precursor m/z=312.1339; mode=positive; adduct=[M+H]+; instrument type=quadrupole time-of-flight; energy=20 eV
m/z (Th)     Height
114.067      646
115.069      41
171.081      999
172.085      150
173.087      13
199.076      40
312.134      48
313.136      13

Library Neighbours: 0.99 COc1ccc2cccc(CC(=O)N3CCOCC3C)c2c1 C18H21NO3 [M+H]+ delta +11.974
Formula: C17H17N3O3
Groups: amide; methoxy; benzene ring
Smiles: COc1ccc2cccc(CC(=O)NC(C)c3ncon3)c2c1
